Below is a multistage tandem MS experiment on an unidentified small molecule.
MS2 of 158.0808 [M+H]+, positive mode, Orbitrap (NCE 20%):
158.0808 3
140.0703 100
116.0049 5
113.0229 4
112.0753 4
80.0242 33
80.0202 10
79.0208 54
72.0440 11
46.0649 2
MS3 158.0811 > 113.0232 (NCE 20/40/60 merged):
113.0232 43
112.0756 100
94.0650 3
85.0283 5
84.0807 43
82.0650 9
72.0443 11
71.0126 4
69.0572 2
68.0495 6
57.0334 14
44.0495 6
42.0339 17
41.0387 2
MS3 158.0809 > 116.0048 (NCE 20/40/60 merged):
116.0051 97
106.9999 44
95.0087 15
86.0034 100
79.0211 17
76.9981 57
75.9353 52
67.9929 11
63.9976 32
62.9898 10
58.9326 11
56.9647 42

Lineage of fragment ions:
C7H12NO3+ -(C2H7N)-> C5H5O3+
{"formula": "C7H11NO3", "smiles": "CN(C)C(=O)C1CC1C(=O)O"}
